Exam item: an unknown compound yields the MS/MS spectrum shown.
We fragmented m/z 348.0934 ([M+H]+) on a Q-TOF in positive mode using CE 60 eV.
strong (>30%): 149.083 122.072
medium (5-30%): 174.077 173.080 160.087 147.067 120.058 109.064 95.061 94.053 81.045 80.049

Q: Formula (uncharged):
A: C15H14FN5O2S
Q: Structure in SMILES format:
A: Cc1ccc(-n2nc(C)cc2NS(=O)(=O)c2ccc(F)cc2)nn1
